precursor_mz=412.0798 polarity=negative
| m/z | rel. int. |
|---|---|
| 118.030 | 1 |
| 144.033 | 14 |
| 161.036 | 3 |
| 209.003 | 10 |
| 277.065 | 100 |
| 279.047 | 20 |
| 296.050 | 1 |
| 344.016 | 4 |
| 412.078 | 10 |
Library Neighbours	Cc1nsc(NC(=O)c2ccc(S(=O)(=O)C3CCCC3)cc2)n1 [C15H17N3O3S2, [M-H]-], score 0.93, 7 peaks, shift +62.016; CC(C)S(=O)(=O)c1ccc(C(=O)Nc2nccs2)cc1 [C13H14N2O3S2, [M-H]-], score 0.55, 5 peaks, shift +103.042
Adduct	[M-H]-
Candidate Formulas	C20H19N3O3S2 (+0.7 ppm), C22H18Cl2FN3 (+2.2 ppm), C21H20NO4PS (+4.9 ppm), C12H26F2NO6PS2 (-8.8 ppm); 221 CHNOPSFCl formulas within 10 ppm
Formula	C20H19N3O3S2
Fragments	344.016 C15H10N3O3S2-
Groups	amide, sulfone, benzene ring
Smiles	O=C(Nc1nc(-c2ccccc2)ns1)c1ccc(S(=O)(=O)C2CCCC2)cc1
Name	4-(cyclopentanesulfonyl)-N-(3-phenyl-1,2,4-thiadiazol-5-yl)benzamide
Instrument	Bruker timsTOF Pro 2
Collision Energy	40 eV
Ccs	205.7
